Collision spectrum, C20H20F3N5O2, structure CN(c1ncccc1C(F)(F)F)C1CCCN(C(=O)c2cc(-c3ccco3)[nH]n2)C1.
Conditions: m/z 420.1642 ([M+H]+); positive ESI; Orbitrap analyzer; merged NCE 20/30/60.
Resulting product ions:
masses = [84.0804, 120.0803, 135.1039, 161.0343, 179.0450, 190.0610, 244.1080, 420.1646]
heights = [34, 8, 15, 11, 100, 13, 74, 15]
assignment = ["C5H10N+", "", "", "C8H5N2O2+", "", "C9H8N3O2+", "C13H14N3O2+", "C20H21F3N5O2+"]
